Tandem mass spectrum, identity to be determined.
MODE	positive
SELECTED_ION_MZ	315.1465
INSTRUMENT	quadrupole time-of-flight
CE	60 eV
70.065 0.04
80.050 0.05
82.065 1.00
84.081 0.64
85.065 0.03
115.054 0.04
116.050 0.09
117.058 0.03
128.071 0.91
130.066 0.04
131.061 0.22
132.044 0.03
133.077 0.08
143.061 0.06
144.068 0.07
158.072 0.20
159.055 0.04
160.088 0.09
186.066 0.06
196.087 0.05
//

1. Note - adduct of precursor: [M+H]+
2. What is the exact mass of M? 314.1379
3. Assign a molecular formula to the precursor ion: C16H19N4O3+
4. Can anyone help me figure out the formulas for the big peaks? 160.088 C9H10N3+; 158.072 C9H8N3+; 128.071 C6H10NO2+; 84.081 C5H10N+; 82.065 C5H8N+
5. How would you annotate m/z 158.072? C9H8N3+
6. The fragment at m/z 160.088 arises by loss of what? C7H9NO3
7. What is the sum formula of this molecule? C16H18N4O3
8. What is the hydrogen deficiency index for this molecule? 10
9. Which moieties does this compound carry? amide; methoxy; carbamate; benzene ring; pyrrolidine; pyrazole
10. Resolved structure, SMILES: O(C)C(=O)N1CCCC1C(=O)Nc1ccc(-c2cc[nH]n2)cc1
11. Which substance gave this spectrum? methyl 2-{[4-(1H-pyrazol-3-yl)phenyl]carbamoyl}pyrrolidine-1-carboxylate
